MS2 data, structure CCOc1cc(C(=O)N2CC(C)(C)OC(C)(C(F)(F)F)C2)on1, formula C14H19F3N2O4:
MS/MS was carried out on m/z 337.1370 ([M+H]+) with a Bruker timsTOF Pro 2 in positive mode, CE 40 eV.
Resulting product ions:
strong (>30%): 112.0036 140.0348 [C6H6NO3+]
medium (5-30%): 68.9980 84.0817 [C5H10N+] 180.0999 [C8H13F3N+]
weak (<5%): 84.0086 [C3H2NO2+] 91.0362 [C4H5F2+] 111.0193 [C4H3N2O2+] 112.0406 126.0544 [C6H8NO2+] 138.0532 [C5H7F3N+] 139.0504 [C6H7N2O2+] 152.0313 [C5H5F3NO+] 154.0478 [C5H7F3NO+] 156.0658 184.0971 196.0946 [C8H13F3NO+] 197.1022 [C8H14F3NO+] 198.1103 [C8H15F3NO+] 337.1371 [C14H20F3N2O4+]
